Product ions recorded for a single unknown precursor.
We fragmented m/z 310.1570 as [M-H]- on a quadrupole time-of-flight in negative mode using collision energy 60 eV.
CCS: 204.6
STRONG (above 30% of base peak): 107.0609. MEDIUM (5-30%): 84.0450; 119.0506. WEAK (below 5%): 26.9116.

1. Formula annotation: C18H21N3O2
2. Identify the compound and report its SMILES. Cc1cc(NC(=O)N2CCOC(Cc3ccccc3)C2)ccn1
3. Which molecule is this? 2-benzyl-N-(2-methylpyridin-4-yl)morpholine-4-carboxamide
